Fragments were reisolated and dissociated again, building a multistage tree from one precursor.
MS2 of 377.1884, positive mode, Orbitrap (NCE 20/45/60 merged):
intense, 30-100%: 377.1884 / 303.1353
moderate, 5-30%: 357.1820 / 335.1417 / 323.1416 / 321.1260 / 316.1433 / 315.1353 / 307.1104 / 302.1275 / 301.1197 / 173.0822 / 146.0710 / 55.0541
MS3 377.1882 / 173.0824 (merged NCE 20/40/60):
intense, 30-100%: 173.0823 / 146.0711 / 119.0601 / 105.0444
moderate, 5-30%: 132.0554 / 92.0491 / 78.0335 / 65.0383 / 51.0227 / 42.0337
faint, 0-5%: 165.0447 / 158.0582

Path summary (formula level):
C21H22FN6+, minus C12H13FN2 gives C9H9N4+
Question: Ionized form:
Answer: [M+H]+
Question: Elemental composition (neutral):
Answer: C21H21FN6
Question: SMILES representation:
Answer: Cc1c(F)c(Nc2ccc(-c3cn(C)cn3)cn2)cc2c1ncn2CC1CC1
